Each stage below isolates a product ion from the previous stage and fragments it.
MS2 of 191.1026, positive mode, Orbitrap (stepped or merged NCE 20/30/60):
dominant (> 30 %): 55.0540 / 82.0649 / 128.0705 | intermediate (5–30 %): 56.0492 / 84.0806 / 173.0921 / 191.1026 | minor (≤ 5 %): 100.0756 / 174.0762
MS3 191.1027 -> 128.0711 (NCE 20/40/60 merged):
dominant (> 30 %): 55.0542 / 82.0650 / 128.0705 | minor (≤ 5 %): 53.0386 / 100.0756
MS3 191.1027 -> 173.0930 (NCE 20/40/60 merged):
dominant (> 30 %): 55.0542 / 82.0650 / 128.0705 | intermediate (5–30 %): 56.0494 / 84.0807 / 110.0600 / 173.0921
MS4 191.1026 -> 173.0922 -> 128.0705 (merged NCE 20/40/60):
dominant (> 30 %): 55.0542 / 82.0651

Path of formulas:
C7H15N2O4+ -(CH5NO2)-> C6H10NO2+
C7H15N2O4+ -(H2O)-> C7H13N2O3+ -(CH3NO)-> C6H10NO2+
{"adduct": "[M+H]+", "formula": "C7H14N2O4", "smiles": "NC(CCCC(N)C(=O)O)C(=O)O", "name": "2,6-Diaminopimelic acid"}
